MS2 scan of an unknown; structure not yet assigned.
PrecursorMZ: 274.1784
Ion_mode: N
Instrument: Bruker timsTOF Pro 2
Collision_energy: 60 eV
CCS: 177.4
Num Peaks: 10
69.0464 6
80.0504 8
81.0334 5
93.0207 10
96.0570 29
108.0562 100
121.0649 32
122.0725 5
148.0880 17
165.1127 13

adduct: [M-H]-
formula: C13H21N7
rdbe: 7
groups: tertiary amine; piperidine
smiles: CCn1ncnc1CN1CCCCC1c1n[nH]c(C)n1
